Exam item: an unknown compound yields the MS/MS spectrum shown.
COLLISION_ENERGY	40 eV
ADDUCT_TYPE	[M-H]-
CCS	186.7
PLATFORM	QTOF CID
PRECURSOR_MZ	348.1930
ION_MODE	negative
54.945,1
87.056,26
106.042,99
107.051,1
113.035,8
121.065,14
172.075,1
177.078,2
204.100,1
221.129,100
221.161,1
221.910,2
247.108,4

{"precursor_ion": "C18H26N3O4-", "fragments": "221.129 C12H17N2O2-; 106.042 C5H4N3-; 87.056 C3H7N2O-", "formula": "C18H27N3O4", "smiles": "COc1ccc(CCNC(=O)C(C)NC(=O)NCC2CCCO2)cc1"}
